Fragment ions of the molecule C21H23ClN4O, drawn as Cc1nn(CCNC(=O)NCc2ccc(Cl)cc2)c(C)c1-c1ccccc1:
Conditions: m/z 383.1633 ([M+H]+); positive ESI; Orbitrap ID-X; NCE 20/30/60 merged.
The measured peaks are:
#1 mz 242.129 abund 100 (C14H16N3O+)
#2 mz 125.015 abund 28 (C7H6Cl+)
#3 mz 199.123 abund 20 (C13H15N2+)
#4 mz 173.107 abund 19 (C11H13N2+)
#5 mz 216.150 abund 17 (C13H18N3+)
#6 mz 211.063 abund 6 (C10H12ClN2O+)
#7 mz 383.163 abund 5 (C21H24ClN4O+)
#8 mz 70.029 abund 3 (C3H4NO+)
#9 mz 158.096 abund 3
